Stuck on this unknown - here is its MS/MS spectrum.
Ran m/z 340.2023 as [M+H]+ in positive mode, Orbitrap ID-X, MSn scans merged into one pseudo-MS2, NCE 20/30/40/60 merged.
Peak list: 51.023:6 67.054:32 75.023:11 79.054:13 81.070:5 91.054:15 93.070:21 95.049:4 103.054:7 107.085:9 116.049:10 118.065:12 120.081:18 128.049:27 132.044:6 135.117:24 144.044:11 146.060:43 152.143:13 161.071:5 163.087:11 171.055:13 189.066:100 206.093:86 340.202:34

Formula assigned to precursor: C20H26N3O2+
Fragment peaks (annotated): 206.093 C10H12N3O2+, 189.066 C10H9N2O2+, 146.060 C9H8NO+
What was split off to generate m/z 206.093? C10H14
Elemental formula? C20H25N3O2
How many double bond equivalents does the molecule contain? 10
Which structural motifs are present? lactam; urea; benzene ring
Propose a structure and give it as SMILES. O=C(Nc1ccc2c(c1)C(=O)NCC2)NC1CC2CC1C1CCCC21
